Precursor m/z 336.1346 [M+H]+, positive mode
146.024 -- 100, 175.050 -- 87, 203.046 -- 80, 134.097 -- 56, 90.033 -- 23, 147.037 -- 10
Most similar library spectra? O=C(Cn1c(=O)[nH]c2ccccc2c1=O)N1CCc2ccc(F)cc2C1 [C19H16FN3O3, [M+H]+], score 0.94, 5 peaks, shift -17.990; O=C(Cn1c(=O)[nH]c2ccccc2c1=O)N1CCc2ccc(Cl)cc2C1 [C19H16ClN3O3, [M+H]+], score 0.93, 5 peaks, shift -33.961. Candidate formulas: C19H17N3O3 (+1.0 ppm), C13H19F2N3O5 (-5.8 ppm), C19H20ClF2N (+6.2 ppm), C10H20F3N3O6 (-9.2 ppm); 60 CHNOPSFCl formulas within 10 ppm. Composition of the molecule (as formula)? C19H17N3O3. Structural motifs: amide; benzene ring; pyrimidine. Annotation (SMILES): Cc1cccc2c1CCN2C(=O)Cn1c(=O)[nH]c2ccccc2c1=O. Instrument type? Bruker timsTOF Pro 2. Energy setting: stepped 20/40/60 eV. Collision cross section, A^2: 258.0.
